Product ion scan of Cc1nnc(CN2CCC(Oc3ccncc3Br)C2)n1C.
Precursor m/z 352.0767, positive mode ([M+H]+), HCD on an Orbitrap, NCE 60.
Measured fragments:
42.0339: 3 <C2H4N+>
55.0543: 4 <C4H7+>
56.0495: 3 <C3H6N+>
82.0651: 100 <C5H8N+>
83.0729: 16 <C5H9N+>
98.0713: 4 <C4H8N3+>
110.0714: 11 <C5H8N3+>
179.1294: 11 <C9H15N4+>
255.0129: 9 <C10H12BrN2O+>
